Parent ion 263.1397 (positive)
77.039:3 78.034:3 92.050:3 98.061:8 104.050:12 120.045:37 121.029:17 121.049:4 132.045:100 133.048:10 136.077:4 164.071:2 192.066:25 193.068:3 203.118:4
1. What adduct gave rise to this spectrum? [M+H]+
2. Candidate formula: C14H18N2O3
3. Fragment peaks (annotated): 192.066 C10H10NO3+; 132.045 C8H6NO+; 120.045 C7H6NO+; 104.050 C7H6N+; 98.061 C5H8NO+
4. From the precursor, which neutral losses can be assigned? C4H9N (pyrrolidine) to 192.066
5. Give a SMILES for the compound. COCC(=O)Nc1ccc(C(=O)N2CCCC2)cc1
6. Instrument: Bruker timsTOF Pro 2
7. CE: 40 eV
8. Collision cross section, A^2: 165.0
